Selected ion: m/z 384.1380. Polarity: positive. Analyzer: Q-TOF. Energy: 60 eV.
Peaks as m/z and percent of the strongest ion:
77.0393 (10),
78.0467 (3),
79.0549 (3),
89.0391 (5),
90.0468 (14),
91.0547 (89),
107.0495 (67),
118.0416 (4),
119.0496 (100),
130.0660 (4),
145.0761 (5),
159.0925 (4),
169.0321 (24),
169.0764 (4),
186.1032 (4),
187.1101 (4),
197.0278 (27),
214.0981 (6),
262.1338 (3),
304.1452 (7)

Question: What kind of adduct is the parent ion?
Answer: [M+H]+
Question: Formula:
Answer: C20H21N3O3S
Question: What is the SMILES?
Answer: c1(-n2nc(C)cc2C)cccc(NC(=O)c2cc(S(C)(=O)=O)ccc2C)c1
